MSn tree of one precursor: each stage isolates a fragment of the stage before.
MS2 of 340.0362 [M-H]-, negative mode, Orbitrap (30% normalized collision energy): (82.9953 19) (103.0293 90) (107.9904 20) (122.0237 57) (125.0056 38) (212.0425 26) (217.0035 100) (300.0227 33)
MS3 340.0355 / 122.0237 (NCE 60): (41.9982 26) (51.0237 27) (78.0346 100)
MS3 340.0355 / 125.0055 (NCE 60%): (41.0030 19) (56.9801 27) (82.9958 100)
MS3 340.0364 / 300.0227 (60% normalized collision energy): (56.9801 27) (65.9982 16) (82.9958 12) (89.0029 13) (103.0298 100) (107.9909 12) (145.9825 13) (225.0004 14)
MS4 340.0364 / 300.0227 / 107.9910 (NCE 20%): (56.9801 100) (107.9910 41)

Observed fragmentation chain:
C14H9F3N3O2S-, minus F2H2 gives C14H7FN3O2S-
MolecularFormula: C14H10F3N3O2S
Putative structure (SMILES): N(NC(=O)c1cccnc1)=C(CC(=O)c1cccs1)C(F)(F)F
